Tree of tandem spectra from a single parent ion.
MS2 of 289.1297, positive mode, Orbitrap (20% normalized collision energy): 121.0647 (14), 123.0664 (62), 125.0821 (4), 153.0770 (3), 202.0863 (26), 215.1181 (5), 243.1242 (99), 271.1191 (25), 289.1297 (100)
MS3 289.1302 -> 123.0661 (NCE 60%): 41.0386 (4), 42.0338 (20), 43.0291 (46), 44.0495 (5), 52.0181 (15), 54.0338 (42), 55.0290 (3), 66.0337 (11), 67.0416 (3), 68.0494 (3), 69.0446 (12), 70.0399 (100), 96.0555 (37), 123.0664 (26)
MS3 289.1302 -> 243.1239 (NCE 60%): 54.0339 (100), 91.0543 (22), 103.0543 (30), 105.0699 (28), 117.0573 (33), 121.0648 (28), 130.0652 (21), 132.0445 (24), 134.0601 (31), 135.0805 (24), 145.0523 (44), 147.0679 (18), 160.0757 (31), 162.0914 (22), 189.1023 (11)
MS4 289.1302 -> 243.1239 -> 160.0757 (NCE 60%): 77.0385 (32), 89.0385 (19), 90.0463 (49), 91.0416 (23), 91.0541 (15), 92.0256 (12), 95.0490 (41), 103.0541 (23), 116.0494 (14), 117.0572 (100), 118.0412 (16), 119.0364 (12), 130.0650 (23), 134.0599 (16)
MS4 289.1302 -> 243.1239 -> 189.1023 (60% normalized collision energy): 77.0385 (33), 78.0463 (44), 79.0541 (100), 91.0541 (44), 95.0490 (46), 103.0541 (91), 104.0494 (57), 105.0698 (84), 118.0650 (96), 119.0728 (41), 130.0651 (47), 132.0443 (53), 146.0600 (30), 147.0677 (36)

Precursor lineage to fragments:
C14H17N4O3+ -(C9H10O3)-> C5H7N4+
C14H17N4O3+ -(CH2O2)-> C13H15N4O+ -(C3H5N3)-> C10H10NO+
C14H17N4O3+ -(CH2O2)-> C13H15N4O+ -(C2H2N2)-> C11H13N2O+
Ion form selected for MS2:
[M+H]+
Molecular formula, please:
C14H16N4O3
Please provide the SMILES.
COc1cccc(C(O)C(=O)N2CCn3cnnc3C2)c1
